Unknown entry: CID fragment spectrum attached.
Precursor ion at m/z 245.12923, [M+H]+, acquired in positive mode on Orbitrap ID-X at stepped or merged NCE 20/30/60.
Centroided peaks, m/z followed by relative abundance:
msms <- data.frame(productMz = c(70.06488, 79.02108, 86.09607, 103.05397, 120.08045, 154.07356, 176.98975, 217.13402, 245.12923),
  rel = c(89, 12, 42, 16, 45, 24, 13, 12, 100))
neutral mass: 244.1212
fragments: 217.13402 C13H17N2O+; 154.07356 C7H10N2O2+; 120.08045 C8H10N+; 103.05397 C8H7+; 70.06488 C4H8N+
formula: C14H16N2O2
np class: Amino acids and Peptides / Small peptides / Dipeptides
smiles: O=C1NC(Cc2ccccc2)C(=O)N2CCCC12
reported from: Streptomyces xiamenensis, Vibrio anguillarum, Aspergillus fumigatus, Streptomyces puniceus and 11 more
